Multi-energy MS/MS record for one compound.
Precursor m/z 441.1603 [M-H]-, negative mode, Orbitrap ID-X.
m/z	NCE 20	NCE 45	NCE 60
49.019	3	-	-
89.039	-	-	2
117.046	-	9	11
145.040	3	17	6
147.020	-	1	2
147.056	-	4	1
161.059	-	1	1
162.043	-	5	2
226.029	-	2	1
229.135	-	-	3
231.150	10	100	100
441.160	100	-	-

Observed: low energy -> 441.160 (C22H25N4O4S-) base peak; high energy -> 231.150 (C14H19N2O-) base peak.
What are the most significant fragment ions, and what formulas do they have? 231.150 C14H19N2O-, 117.046 C7H5N2-
Formula: C22H26N4O4S
Record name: 1-{[5-(3-METHYL-1H-PYRAZOL-5-YL)FURAN-2-YL]SULFONYL}-N-[(3-METHYLPHENYL)METHYL]PIPERIDINE-4-CARBOXAMIDE
Please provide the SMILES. Cc1cccc(CNC(=O)C2CCN(S(=O)(=O)c3ccc(-c4cc(C)[nH]n4)o3)CC2)c1
